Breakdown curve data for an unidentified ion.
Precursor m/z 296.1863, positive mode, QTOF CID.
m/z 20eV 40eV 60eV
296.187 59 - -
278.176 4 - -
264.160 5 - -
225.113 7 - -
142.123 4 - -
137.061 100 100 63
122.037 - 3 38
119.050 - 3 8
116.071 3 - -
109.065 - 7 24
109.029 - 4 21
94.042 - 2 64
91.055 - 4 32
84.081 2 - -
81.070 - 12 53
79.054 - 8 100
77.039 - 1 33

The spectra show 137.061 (C8H9O2+) as the strongest signal at low energy, with 79.054 (C6H7+) taking its place at high energy.
Q: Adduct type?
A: [M+H]+
Q: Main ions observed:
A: 137.061 C8H9O2+, 122.037 C7H6O2+, 109.065 C7H9O+, 109.029 C6H5O2+, 94.042 C6H6O+, 91.055 C7H7+, 81.070 C6H9+, 79.054 C6H7+
Q: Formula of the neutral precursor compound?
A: C16H25NO4
Q: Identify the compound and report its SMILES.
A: COCC1CN(C(=O)c2ccoc2C(C)C)CC(C)(C)O1
